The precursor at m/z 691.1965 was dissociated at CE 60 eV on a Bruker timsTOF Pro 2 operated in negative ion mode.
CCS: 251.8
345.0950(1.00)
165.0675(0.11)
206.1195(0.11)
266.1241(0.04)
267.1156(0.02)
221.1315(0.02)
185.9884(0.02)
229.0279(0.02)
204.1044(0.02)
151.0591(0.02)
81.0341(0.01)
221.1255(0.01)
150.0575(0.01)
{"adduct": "[2M-H]-", "neutral_mass": "346.1021", "formula": "C14H22N2O4S2", "smiles": "CCC1(CC)CN(C(=O)c2cc(S(N)(=O)=O)oc2C)CCS1"}
